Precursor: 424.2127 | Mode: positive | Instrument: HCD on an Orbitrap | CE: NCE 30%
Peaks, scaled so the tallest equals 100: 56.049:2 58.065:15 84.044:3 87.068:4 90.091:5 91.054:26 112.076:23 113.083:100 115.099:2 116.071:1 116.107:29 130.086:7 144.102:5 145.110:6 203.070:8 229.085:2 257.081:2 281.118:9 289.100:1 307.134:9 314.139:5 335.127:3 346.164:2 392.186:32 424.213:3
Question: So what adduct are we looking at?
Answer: [M+H]+
Question: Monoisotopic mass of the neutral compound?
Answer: 423.2046
Question: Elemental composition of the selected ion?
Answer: C25H30NO5+
Question: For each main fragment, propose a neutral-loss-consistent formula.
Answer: 392.186 C24H26NO4+, 116.107 C6H14NO+, 113.083 C6H11NO+, 112.076 C6H10NO+, 91.054 C7H7+
Question: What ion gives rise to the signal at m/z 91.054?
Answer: C7H7+
Question: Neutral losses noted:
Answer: CH4O (methanol) to 392.186
Question: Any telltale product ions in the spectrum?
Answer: 91.054 = benzyl/tropylium
Question: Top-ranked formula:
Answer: C25H29NO5
Question: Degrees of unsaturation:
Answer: 12
Question: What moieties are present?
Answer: amide; methoxy; benzene ring
Question: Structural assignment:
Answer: o1c(=O)c(Cc2ccccc2)c(C)c2c(OC(C)C(=O)NCCCOC)cc(C)cc12
